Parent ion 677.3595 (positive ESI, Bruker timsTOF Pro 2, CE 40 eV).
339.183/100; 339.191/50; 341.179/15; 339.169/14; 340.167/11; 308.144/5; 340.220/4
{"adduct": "[2M+H]+", "formula": "C16H26N4O2S"}
